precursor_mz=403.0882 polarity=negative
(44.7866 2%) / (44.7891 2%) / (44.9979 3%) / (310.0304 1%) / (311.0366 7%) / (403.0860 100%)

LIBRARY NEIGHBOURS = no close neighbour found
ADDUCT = [M-H]-
NEUTRAL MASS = 404.0953
FORMULA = C21H14ClFN6
SMILES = N#Cc1cnc2cnc(NCc3cccnc3)cc2c1Nc1ccc(F)c(Cl)c1
NAME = Tpl2 Kinase Inhibitor
INSTRUMENT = Orbitrap ID-X
COLLISION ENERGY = 20% (normalized)
